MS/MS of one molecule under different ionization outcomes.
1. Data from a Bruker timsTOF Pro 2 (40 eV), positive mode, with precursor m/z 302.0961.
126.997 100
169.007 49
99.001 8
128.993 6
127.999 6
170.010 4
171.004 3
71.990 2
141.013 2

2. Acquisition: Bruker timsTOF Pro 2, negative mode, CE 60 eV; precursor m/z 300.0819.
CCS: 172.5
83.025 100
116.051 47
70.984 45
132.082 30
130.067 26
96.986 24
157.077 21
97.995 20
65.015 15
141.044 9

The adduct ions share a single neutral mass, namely 301.0888 from 302.0961 as [M+H]+; 301.0892 from 300.0819 as [M-H]-.
{"formula": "C15H15N3O2S", "fragments": "from the [M-H]- precursor, 132.082 C9H10N-; 130.067 C9H8N-; 116.051 C8H6N-; 97.995 C3H2N2S-; 96.986 C3HN2S-", "smiles": "CC(=O)Nc1nc(C(=O)N2c3ccccc3CC2C)cs1"}
